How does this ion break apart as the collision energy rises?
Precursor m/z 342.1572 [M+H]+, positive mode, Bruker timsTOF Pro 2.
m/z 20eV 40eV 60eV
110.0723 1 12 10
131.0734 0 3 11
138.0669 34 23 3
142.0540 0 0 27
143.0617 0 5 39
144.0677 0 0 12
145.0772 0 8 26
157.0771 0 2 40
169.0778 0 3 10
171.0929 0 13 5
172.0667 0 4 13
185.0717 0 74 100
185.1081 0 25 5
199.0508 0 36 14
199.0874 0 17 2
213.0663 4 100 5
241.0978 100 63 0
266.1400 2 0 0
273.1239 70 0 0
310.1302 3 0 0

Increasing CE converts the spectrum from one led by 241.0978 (C14H13N2O2+) to one led by 185.0717 (C11H9N2O+).
{"fragments": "273.1239 C15H17N2O3+; 241.0978 C14H13N2O2+; 213.0663 C12H9N2O2+; 199.0874 C12H11N2O+; 199.0508 C11H7N2O2+; 185.1081 C12H13N2+; 185.0717 C11H9N2O+; 171.0929 C11H11N2+", "formula": "C17H19N5O3", "smiles": "COC(=O)c1c(NC(=O)CCCn2cncn2)c2ccccc2n1C", "name": "methyl 1-methyl-3-[4-(1H-1,2,4-triazol-1-yl)butanamido]-1H-indole-2-carboxylate"}
